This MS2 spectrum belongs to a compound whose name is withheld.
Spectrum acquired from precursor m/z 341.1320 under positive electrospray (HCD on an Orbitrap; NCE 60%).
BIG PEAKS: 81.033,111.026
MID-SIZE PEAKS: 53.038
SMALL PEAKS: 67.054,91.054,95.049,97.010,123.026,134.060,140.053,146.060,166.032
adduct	[M+H]+
formula	C19H20N2O2S
smiles	Cc1ccccc1NC(=O)N(CCc1cccs1)Cc1ccco1
